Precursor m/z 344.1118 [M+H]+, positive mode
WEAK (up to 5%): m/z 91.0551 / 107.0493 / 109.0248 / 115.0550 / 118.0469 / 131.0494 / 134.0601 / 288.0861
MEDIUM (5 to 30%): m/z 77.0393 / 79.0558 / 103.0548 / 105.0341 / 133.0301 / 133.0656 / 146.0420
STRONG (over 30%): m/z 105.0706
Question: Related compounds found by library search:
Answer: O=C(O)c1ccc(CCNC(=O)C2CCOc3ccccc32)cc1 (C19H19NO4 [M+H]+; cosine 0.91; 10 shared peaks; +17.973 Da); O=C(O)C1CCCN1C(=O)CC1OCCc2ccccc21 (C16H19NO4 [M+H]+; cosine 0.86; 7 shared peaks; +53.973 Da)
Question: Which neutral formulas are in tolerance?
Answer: C16H19F2NO3S (-2.5 ppm), C10H18F5NO6 (-2.6 ppm), C16H16F3NO4 (+4.0 ppm), C13H21Cl2F2N3O (+4.5 ppm), C13H18ClF4N3O (-8.5 ppm); 72 CHNOPSFCl formulas within 10 ppm
Question: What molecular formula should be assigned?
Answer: C16H16F3NO4
Question: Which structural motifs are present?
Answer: carboxylic acid, amide, benzene ring, pyrrolidine, trifluoromethyl
Question: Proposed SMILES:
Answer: O=C(C1CCOc2ccccc21)N1CCC(C(=O)O)(C(F)(F)F)C1
Question: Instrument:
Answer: Bruker timsTOF Pro 2
Question: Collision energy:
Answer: 60 eV
